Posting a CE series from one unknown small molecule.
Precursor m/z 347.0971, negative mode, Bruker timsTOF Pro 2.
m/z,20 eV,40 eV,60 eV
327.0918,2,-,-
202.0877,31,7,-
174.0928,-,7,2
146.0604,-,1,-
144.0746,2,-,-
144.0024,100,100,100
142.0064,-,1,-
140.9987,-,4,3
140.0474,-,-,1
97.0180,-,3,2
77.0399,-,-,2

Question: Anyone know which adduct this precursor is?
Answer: [M-H]-
Question: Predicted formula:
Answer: C18H18ClFN2O2
Question: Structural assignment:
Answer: CC(NC(=O)CCC(=O)Nc1cccc(Cl)c1F)c1ccccc1
Question: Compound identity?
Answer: N-(3-chloro-2-fluorophenyl)-N'-(1-phenylethyl)butanediamide
